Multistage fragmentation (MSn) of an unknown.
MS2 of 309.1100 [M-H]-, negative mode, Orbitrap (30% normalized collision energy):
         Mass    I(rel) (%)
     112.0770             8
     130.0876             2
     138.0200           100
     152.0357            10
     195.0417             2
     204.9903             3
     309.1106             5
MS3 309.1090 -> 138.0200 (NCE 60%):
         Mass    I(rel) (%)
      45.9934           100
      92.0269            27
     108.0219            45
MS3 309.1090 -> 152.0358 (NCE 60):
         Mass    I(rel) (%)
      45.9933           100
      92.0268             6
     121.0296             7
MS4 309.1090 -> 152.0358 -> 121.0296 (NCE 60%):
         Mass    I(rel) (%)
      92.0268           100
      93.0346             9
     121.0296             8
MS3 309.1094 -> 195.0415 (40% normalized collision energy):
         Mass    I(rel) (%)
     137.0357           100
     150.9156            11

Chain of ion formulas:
C14H17N2O6- -(C8H13NO3)-> C6H4NO3-
C14H17N2O6- -(C7H11NO3)-> C7H6NO3- -(HNO)-> C7H5O2-
C14H17N2O6- -(C6H10O2)-> C8H7N2O4-
Q: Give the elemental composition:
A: C14H18N2O6
Q: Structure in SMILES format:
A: C(CC(=O)O)C(C)(C)NC(=O)COc1ccc([N+](=O)[O-])cc1
